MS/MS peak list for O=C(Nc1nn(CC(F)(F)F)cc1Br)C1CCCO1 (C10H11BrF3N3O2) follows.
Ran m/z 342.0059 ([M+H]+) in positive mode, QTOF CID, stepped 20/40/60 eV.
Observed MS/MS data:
      m/e    Height       ion
  243.970       100 C5H6BrF3N3+
  342.007        92 C10H12BrF3N3O2+
   71.050        48    C4H7O+
  323.996        11 C10H10BrF3N3O+
  253.955        11 C6H4BrF3N3+
  165.052         6
  183.951         5
  189.947         3
  269.950         3 C6H4BrF3N3O+
  199.945         3 C5H3BrN3O+
  173.968         2
